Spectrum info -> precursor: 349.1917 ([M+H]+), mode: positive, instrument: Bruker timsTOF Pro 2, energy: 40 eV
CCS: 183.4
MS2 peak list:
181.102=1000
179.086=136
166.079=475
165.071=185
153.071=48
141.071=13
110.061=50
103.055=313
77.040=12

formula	C22H24N2O2
groups	amide; benzene ring
smiles	Cc1noc(C)c1CCC(=O)NC(C)(c1ccccc1)c1ccccc1
